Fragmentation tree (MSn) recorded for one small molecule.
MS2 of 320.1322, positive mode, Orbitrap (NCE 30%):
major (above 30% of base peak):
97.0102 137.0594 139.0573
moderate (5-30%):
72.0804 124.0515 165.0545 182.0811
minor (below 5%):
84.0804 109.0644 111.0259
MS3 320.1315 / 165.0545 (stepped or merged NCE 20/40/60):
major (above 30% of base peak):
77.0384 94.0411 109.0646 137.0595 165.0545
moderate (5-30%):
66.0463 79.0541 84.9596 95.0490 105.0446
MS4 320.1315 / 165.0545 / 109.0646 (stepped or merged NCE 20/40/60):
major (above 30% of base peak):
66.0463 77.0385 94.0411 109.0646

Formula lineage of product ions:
C17H22NO3S+, minus C8H13NS gives C9H9O3+, minus C2O2 gives C7H9O+
Note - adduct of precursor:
[M+H]+
Which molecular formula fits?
C17H21NO3S
Elucidated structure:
COc1ccc(OCC(=O)NCC(C)(C)c2ccsc2)cc1
Can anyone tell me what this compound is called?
2-(4-methoxyphenoxy)-N-[2-methyl-2-(thiophen-3-yl)propyl]acetamide
